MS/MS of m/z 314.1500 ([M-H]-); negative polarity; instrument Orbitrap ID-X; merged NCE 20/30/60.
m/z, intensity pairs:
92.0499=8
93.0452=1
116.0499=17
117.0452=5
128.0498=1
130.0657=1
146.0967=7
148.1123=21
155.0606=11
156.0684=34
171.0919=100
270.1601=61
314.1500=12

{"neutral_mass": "315.1583", "formula": "C17H21N3O3", "rdbe": "9", "smiles": "Cc1ccc(OC2CCCN(C(=O)c3cc(C)oc3C)C2)nn1"}
